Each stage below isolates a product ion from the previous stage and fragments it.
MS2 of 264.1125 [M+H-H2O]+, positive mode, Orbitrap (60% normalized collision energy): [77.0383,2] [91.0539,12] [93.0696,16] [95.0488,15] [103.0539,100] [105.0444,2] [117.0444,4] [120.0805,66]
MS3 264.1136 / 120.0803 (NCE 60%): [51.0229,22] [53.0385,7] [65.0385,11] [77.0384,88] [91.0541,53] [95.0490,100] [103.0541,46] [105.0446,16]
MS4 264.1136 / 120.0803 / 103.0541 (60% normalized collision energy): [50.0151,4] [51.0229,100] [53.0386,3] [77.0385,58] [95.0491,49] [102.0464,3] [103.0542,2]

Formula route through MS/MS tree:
C16H14N3O+, minus C8H4N2O gives C8H10N+, minus H3N gives C8H7+
Proposed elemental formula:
C16H15N3O2
Proposed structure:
O=C(NCC(O)c1ccccc1)Nc1ccc(C#N)cc1
